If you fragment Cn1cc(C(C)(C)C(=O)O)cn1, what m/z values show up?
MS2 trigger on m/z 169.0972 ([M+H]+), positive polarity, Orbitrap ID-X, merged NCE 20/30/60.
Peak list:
strong (>30%): 123.0914 [C7H11N2+] 169.0971 [C8H13N2O2+]
medium (5-30%): 42.0336 59.0488 [C3H7O+] 82.0647 83.0600 [C4H7N2+] 95.0600 [C5H7N2+]
weak (<5%): 45.0333 [C2H5O+] 56.0492 68.0491 109.0147 109.0757 [C6H9N2+] 127.0500
